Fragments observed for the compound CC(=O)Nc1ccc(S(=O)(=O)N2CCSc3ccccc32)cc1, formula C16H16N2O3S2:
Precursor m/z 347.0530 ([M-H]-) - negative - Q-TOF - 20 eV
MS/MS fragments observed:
# +++ (over 30%)
133.0537,149.0484,197.0152,347.0536
Collision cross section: 178.3
